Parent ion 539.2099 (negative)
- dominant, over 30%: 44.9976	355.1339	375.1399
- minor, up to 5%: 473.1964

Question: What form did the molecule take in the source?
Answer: [M+HCOO]-
Question: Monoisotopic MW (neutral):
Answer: 494.2116
Question: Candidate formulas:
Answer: C26H32F2O7 (+0.2 ppm), C27H36F2O2S2 (-1.6 ppm), C24H37F3O3S2 (-3.9 ppm); 151 CHNOPSFCl formulas within 5 ppm
Question: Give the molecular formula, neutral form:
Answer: C26H32F2O7
Question: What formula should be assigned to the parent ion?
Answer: C27H33F2O9-
Question: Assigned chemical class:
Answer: Steroids and steroid derivatives / Pregnane steroids
Question: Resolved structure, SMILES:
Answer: CC(=O)OCC(=O)C12OC(C)(C)OC1CC1C3CC(F)C4=CC(=O)C=CC4(C)C3(F)C(O)CC12C
Question: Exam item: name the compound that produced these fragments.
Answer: fluocinonide
Question: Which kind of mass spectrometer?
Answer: Orbitrap ID-X
Question: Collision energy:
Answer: NCE 30
